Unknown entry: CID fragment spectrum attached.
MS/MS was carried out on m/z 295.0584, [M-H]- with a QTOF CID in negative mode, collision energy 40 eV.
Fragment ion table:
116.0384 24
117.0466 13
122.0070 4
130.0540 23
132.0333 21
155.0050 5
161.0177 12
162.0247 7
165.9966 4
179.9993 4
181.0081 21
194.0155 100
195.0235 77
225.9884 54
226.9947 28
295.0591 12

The [M-H]- assignment implies a neutral mass of 295.0584 + 1.0073 = 296.0657 Da.
Searched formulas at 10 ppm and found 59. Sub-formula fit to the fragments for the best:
C13H16N2O2S2 +1.2 ppm, 100%
C11H18FO4PS +3.1 ppm, 91%
C8H17ClN6S2 +4.1 ppm, 80%
C10H14F2N2O4S +4.9 ppm, 97%
C11H13N4O4P -6.0 ppm, 92%
Note: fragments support C13H16N2O2S2 best. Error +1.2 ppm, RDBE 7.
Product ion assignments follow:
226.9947 C8H7N2O2S2-, loss of C5H8
225.9884 C8H6N2O2S2-, loss of C5H9
195.0235 C8H7N2O2S-, loss of C5H8S
194.0155 C8H6N2O2S-, loss of C5H9S
181.0081 C7H5N2O2S-, loss of C6H10S
161.0177 C8H5N2S-, loss of C5H10O2S
130.0540 C8H6N2-, loss of C5H9O2S2
117.0466 C7H5N2-, loss of C6H10O2S2
116.0384 C7H4N2-, loss of C6H11O2S2
Formula C13H16N2O2S2 - structure O=S1(=O)NC(CSC2CCCC2)=Nc2ccccc21.
